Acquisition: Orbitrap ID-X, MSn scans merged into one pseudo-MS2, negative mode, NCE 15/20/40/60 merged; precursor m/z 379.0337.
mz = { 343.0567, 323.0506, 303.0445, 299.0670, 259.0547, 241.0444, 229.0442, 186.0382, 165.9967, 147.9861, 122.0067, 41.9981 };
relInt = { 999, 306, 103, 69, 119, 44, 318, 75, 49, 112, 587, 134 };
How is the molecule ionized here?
[M+Cl]-
State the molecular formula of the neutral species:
C14H14F2N2O4S
Write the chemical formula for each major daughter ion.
343.0567 C14H13F2N2O4S-; 323.0506 C14H12FN2O4S-; 229.0442 C12H9N2OS-; 122.0067 C6H4NS-; 41.9981 CNO-
What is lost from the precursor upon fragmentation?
ClH (hydrogen chloride) to 343.0567
Give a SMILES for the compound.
O=C(NC1CCOCCC1(F)F)c1cc2sc(C(=O)O)cc2[nH]1
